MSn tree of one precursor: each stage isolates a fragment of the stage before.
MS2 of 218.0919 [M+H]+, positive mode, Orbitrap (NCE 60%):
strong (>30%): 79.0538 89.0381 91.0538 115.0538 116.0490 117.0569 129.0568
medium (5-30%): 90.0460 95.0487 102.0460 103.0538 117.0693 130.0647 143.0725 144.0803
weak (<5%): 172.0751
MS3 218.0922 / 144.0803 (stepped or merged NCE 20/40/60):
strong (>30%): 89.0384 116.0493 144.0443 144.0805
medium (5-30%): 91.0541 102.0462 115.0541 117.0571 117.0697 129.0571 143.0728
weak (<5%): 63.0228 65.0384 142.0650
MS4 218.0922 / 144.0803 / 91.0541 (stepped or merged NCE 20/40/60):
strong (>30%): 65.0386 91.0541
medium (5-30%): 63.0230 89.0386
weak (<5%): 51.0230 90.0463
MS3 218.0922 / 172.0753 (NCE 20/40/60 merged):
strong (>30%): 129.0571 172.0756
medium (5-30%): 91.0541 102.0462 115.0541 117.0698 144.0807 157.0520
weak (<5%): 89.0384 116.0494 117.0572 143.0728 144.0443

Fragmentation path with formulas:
C11H12N3O2+, minus H2N2O gives C11H10NO+
- Deduce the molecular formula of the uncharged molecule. C11H11N3O2
- SMILES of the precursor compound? CCc1ccc(-n2cc(C(=O)O)nn2)cc1
